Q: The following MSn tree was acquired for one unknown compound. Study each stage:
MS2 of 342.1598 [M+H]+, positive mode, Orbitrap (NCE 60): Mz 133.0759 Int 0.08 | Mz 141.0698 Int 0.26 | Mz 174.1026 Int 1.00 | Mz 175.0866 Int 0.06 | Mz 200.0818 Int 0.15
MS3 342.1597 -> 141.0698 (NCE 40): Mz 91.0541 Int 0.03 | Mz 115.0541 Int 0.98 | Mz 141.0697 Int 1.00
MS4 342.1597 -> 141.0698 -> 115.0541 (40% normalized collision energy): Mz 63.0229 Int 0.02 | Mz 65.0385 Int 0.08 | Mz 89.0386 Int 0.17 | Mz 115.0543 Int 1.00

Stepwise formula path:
C22H20N3O+ -(C11H11N3O)-> C11H9+ -(C2H2)-> C9H7+
Question: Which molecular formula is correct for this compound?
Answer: C22H19N3O
Question: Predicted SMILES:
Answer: c1ccc2cccc(CC(=O)Nc3ccc4nc(C)c(C)nc4c3)c2c1
